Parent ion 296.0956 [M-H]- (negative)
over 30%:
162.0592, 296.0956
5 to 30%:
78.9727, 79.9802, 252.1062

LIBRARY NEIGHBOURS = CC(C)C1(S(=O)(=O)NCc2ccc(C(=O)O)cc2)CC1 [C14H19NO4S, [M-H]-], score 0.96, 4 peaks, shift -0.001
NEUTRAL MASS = 297.1035
CANDIDATE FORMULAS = C17H16ClN3 (-1.3 ppm), C14H19NO4S (-2.0 ppm), C11H20FNO5S (-5.9 ppm), C15H15N5S (-6.5 ppm), C8H17FN5O4P (+8.9 ppm); 31 CHNOPSFCl formulas within 10 ppm
FORMULA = C14H19NO4S
FRAGMENTS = 252.1062 C13H18NO2S-, 162.0592 C6H12NO2S-, 79.9802 H2NO2S-, 78.9727 HNO2S-
GROUPS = carboxylic acid, sulfonamide, benzene ring
SMILES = CC(C)C1(S(=O)(=O)NCc2cccc(C(=O)O)c2)CC1
INSTRUMENT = Bruker timsTOF Pro 2
COLLISION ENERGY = stepped 20/40/60 eV
CCS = 182.6
